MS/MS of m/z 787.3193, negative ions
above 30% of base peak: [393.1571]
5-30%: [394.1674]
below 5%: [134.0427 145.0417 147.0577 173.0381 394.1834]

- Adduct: [2M-H]-
- Elemental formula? C21H22N4O4
- Top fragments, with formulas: 393.1571 C21H21N4O4-
- SMILES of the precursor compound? O=C(Cn1c(=O)[nH]c2ccccc21)NCc1ccc(C(=O)N2CCOCC2)cc1
- Any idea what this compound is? N-{[4-(morpholine-4-carbonyl)phenyl]methyl}-2-(2-oxo-2,3-dihydro-1H-1,3-benzodiazol-1-yl)acetamide
- MS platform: Bruker timsTOF Pro 2
- Which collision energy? stepped 20/40/60 eV
- Collision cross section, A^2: 265.0
